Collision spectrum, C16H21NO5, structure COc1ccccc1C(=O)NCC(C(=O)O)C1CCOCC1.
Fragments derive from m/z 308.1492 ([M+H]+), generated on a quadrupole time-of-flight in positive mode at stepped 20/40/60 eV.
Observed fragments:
135.044	100
77.039	18
290.139	12
92.026	6
308.149	3
95.049	3
164.071	2
